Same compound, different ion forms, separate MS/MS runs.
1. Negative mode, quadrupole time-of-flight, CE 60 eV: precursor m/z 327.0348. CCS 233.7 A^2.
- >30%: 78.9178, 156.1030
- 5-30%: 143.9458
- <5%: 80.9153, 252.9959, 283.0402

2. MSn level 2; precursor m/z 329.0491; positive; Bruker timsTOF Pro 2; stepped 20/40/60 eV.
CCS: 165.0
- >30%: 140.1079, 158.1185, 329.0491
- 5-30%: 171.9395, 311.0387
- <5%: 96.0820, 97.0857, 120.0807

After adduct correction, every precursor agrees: 328.0421 from 327.0348 as [M-H]-; 328.0418 from 329.0491 as [M+H]+.
1. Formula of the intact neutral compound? C13H17BrN2O3
2. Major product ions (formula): from the [M-H]- precursor, 156.1030 C8H14NO2-, 143.9458 C4H3BrN-, 78.9178 Br-
3. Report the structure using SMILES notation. O=C(O)CCC1CCCN(C(=O)c2cc(Br)c[nH]2)C1
